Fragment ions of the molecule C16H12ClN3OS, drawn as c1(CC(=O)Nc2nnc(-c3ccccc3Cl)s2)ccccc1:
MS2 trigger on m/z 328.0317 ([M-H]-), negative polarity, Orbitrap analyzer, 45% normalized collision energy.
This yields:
- TALL: 57.975, 97.011, 159.056, 209.990 [C8H5ClN3S-]
- MEDIUM: 230.012
- SHORT: 72.986
